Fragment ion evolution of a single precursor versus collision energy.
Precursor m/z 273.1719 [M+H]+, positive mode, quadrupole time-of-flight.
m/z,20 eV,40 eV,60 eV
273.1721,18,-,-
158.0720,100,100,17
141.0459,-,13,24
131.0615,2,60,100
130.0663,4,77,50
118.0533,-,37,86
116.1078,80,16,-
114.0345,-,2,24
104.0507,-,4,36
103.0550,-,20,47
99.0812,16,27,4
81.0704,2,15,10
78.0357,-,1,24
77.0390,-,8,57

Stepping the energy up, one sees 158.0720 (C9H8N3+) lose its lead to 131.0615 (C8H7N2+).
{"fragments": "158.0720 C9H8N3+; 141.0459 C9H5N2+; 131.0615 C8H7N2+; 118.0533 C7H6N2+; 116.1078 C6H14NO+; 99.0812 C6H11O+; 81.0704 C6H9+; 78.0357 C5H4N+", "formula": "C15H20N4O", "smiles": "CC1(CNCc2c[nH]nc2-c2cccnc2)CCCO1"}
